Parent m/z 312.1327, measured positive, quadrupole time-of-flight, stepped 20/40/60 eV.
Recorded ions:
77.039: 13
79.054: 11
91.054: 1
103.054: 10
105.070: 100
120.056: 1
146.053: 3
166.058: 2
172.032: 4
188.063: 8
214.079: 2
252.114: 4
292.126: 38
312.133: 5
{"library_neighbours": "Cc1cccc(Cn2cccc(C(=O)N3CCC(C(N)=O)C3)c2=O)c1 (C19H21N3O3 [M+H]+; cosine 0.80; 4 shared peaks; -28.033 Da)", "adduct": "[M+H]+", "neutral_mass": "311.1245", "candidate_formulas": "C11H22ClN3O5 (+2.0 ppm), C15H16F3N3O (+2.8 ppm), C9H19ClFN7O2 (-6.0 ppm), C14H18FN3O4 (-8.7 ppm), C12H25NO4S2 (+9.4 ppm); 35 CHNOPSFCl formulas within 10 ppm", "formula": "C15H16F3N3O", "precursor_ion": "C15H17F3N3O+", "fragments": "292.126 C15H16F2N3O+; 105.070 C8H9+; 103.054 C8H7+; 79.054 C6H7+; 77.039 C6H5+", "neutral_losses": "FH (hydrogen fluoride) to 292.126", "diagnostic_ions": "77.039 = phenyl", "groups": "amide; benzene ring; pyrazole; trifluoromethyl", "smiles": "CC(CC(=O)Nc1cn(C)nc1C(F)(F)F)c1ccccc1"}
